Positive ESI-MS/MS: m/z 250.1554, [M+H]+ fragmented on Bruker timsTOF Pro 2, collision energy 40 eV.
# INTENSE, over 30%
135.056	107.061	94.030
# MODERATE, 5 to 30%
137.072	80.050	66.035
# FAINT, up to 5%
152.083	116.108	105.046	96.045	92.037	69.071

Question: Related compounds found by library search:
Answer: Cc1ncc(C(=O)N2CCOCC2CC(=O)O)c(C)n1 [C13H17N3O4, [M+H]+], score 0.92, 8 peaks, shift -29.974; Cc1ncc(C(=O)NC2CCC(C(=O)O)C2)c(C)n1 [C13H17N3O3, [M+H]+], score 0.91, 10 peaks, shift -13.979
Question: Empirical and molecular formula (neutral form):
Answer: C13H19N3O2
Question: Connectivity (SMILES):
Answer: N1(C(=O)c2cnc(C)nc2C)CC(C(C)(C)O)C1
